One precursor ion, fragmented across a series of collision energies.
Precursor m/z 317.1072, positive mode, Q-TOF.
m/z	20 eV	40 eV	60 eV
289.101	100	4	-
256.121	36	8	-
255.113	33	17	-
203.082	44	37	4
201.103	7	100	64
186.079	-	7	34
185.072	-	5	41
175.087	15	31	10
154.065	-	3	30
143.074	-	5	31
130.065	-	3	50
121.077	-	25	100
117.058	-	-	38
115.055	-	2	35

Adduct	[M+H]+
Fragments	203.082 C11H11N2O2+; 186.079 C11H10N2O+; 185.072 C11H9N2O+; 175.087 C10H11N2O+; 143.074 C10H9N+; 130.065 C9H8N+; 121.077 C7H9N2+; 117.058 C8H7N+
Formula	C15H16N4O2S
Smiles	CCc1nnsc1C(=O)Nc1ccc(N2CCCC2=O)cc1
